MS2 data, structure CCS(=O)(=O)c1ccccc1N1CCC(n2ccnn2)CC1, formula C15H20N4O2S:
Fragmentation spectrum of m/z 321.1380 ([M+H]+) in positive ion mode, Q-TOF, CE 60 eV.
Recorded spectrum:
80.050:96[C5H6N+] 92.050:56[C6H6N+] 97.011:25[C5H5S+] 104.050:38[C7H6N+] 109.011:100[C6H5S+] 119.037:59 124.022:87[C6H6NS+] 130.066:73[C9H8N+] 134.006:49[C7H4NS+] 136.022:34[C7H6NS+] 144.081:24[C10H10N+] 152.017:24[C7H6NOS+]
